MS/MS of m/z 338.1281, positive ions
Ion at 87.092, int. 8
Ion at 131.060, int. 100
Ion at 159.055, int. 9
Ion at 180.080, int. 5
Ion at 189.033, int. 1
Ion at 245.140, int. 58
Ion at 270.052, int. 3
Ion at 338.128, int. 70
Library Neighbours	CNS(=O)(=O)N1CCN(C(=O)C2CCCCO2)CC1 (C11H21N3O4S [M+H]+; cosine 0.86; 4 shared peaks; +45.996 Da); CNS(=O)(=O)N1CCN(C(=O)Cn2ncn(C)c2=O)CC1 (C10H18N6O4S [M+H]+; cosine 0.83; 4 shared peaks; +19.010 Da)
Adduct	[M+H]+
Formula	C14H19N5O3S
Fragments	245.140 C13H17N4O+, 159.055 C9H7N2O+, 131.060 C8H7N2+
Groups	amide; sulfonamide; pyridine; piperazine
Smiles	CNS(=O)(=O)N1CCN(C(=O)Cc2c[nH]c3ncccc23)CC1
Instrument	Orbitrap ID-X
Collision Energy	NCE 20%
